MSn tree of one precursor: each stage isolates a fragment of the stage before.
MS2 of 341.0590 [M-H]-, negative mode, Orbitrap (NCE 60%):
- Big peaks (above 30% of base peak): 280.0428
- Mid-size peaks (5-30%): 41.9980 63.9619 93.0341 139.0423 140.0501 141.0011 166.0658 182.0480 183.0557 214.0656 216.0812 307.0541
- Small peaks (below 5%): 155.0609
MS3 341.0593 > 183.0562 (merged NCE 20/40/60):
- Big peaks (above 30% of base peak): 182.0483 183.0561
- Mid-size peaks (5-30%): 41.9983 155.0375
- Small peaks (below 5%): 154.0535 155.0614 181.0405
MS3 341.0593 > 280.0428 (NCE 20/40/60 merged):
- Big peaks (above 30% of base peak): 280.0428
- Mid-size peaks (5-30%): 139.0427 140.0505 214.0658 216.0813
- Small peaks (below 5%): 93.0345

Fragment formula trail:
C17H13N2O4S- -(C6H6O3S)-> C11H7N2O-
C17H13N2O4S- -(CH3NO2)-> C16H10NO2S-
FORMULA	C17H14N2O4S
SMILES	O=C(C=CC#Cc1cccc(NS(=O)(=O)c2ccccc2)c1)NO
NAME	oxamflatin
